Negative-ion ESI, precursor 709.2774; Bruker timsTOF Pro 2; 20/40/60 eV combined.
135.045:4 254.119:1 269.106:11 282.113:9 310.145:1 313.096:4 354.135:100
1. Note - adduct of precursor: [2M-H]-
2. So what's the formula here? C20H21NO5
3. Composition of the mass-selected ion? C40H41N2O10-
4. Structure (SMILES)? c1c(CNC(=O)CCc2ccc3c(c2)OCCCO3)cccc1C(=O)O
